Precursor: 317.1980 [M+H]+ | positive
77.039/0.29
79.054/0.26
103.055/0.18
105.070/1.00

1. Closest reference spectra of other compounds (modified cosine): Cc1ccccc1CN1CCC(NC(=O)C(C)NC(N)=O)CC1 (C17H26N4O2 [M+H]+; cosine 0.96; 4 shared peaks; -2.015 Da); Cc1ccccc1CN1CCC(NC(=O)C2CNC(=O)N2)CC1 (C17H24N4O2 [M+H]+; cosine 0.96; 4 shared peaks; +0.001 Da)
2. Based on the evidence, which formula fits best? C17H24N4O2
3. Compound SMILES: Cc1ccc(CN2CCC(NC(=O)N3CC(=O)N(C)C3)C2)cc1
4. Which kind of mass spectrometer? Bruker timsTOF Pro 2
5. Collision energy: 60 eV
6. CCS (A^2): 182.2
